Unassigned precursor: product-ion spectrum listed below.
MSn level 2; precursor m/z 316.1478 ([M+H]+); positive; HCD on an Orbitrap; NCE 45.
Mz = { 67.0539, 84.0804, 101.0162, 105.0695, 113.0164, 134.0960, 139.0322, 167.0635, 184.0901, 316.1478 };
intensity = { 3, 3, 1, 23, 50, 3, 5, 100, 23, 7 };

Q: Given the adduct [M+H]+, what is the neutral mass? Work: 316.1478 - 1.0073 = 315.1405 Da.
Of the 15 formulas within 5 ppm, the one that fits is C17H21N3OS (0.0 ppm, RDBE 9).
Annotated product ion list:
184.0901 C8H14N3S+, loss of C9H8O
167.0635 C8H11N2S+, loss of C9H11NO
139.0322 C6H7N2S+, loss of C11H15NO
113.0164 C4H5N2S+, loss of C13H17NO
105.0695 C8H9+, loss of C9H13N3OS
Fragmentation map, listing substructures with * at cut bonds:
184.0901 *NCC1CCCN1c1nccs1
167.0635 *CC1CCCN1c1nccs1
139.0322 *CCCN(*)c1nccs1
113.0164 *CN(*)c1nccs1
The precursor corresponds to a C17H21N3OS species with structure O=C(Cc1cccc(C)c1)NCC1CCCN1c1nccs1.
